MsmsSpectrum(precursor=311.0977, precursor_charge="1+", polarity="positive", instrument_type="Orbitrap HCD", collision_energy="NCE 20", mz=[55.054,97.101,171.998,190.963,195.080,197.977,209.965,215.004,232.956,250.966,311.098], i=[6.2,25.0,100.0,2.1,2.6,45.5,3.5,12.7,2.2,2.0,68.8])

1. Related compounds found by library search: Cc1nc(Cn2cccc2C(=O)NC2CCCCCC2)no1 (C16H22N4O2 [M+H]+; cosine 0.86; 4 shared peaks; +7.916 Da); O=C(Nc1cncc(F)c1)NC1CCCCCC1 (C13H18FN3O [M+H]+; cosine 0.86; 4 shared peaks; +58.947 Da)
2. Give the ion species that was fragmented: [M+H]+
3. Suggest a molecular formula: C15H19ClN2OS
4. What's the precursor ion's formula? C15H20ClN2OS+
5. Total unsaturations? 7
6. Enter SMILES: Cn1c(C(=O)NC2CCCCCC2)cc2sc(Cl)cc21
